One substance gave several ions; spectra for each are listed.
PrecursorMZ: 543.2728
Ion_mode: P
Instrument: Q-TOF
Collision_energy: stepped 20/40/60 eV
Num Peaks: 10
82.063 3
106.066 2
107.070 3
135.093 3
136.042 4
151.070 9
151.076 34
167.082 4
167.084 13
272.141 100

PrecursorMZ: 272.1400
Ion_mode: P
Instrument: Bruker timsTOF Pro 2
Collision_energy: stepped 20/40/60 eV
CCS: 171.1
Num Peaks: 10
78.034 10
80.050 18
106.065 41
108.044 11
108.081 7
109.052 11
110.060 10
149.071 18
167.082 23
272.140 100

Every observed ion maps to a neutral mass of 271.1328 from 543.2728 as [2M+H]+; 271.1327 from 272.1400 as [M+H]+.
1. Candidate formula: C15H17N3O2
2. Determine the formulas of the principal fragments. from the [2M+H]+ precursor, 272.141 C15H18N3O2+, 167.082 C8H11N2O2+
3. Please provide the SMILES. c1(C(=O)N(C)C(C)c2cccnc2)ccn(C)c(=O)c1
